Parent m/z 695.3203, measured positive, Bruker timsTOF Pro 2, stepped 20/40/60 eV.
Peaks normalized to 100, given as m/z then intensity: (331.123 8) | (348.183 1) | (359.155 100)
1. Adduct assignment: [2M+Na]+
2. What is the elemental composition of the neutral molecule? C18H22F2N2O2
3. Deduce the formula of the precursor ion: C36H44F4N4NaO4+
4. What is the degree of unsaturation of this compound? 8
